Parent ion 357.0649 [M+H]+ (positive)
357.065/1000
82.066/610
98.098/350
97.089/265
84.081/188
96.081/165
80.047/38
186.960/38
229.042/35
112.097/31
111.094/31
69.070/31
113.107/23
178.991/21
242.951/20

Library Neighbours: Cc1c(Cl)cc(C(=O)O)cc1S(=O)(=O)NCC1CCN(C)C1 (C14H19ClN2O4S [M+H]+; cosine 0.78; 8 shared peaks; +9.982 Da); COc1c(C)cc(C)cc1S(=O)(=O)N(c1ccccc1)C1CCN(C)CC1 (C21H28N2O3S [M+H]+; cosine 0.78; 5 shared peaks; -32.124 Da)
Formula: C13H16ClF3N2O2S
Precursor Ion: C13H17ClF3N2O2S+
Fragments: 111.094 C6H11N2+, 98.098 C6H12N+, 97.089 C6H11N+, 96.081 C6H10N+, 84.081 C5H10N+, 82.066 C5H8N+, 69.070 C5H9+
Smiles: C1CCNCC1CNS(=O)(=O)c1c(Cl)cccc1C(F)(F)F
Instrument: Bruker timsTOF Pro 2
Collision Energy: 40 eV
Ccs: 169.0
